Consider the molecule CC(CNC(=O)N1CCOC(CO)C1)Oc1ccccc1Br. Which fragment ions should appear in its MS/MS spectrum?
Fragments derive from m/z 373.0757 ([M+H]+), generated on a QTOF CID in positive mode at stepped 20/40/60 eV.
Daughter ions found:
201.1239 [100] (C9H17N2O3+);
118.0873 [67] (C5H12NO2+);
373.0764 [63] (C15H22BrN2O4+);
144.0664 [29] (C6H10NO3+);
100.0766 [11] (C5H10NO+);
230.0188 [4] (C9H13BrNO+);
88.0403 [4] (C3H6NO2+);
70.0302 [3] (C3H4NO+);
74.0614 [3] (C3H8NO+);
82.0663 [2] (C5H8N+)
Ion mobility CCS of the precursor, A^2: 173.8
